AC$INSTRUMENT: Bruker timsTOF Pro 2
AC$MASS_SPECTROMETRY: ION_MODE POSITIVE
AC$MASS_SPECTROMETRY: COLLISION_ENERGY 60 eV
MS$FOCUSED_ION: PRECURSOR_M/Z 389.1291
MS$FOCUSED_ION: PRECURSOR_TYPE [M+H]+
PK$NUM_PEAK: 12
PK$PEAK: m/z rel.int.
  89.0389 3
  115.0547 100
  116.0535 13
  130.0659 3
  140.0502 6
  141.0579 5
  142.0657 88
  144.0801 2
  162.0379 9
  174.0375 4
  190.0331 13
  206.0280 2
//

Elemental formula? C18H20N4O4S
Substructures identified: sulfonamide; benzene ring; pyridine; morpholine
Which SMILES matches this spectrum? CCc1nnc(C2CN(S(=O)(=O)c3cccc4cc(C)cnc34)CCO2)o1
